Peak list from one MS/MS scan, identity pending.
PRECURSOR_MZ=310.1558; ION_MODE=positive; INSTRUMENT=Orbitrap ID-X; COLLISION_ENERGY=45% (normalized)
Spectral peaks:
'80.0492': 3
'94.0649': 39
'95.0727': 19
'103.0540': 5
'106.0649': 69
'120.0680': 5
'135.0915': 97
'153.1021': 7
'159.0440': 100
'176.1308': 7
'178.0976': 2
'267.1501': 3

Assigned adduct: [M+H]+. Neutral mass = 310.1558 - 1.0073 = 309.1485 Da.
Formula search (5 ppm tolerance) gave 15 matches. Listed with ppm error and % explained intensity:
C15H20FN3O3 -1.1 ppm, 100%
C18H19N3O2 +2.6 ppm, 100%
C8H20FN9OS -3.3 ppm, 99%
Fragment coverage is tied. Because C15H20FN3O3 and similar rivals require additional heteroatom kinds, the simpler C18H19N3O2 is chosen (+2.6 ppm; RDBE 11).
Going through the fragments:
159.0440 C10H7O2+, loss of C8H13N3
135.0915 C8H11N2+, loss of C10H9NO2
120.0680 C7H8N2+, loss of C11H12NO2
106.0649 C7H8N+, loss of C11H12N2O2
103.0540 C8H7+, loss of C10H13N3O2
94.0649 C6H8N+, loss of C12H12N2O2
80.0492 C5H6N+, loss of C13H14N2O2
These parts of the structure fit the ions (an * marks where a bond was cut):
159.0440 *C(=O)c1oc2ccccc2c1C
135.0915 *Cc1cccc(N(C)C)n1
120.0680 *c1cccc(N(C)C)n1
94.0649 *Cc1cccc(*)n1
Match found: C18H19N3O2 / Cc1c(C(=O)NCc2cccc(N(C)C)n2)oc2ccccc12
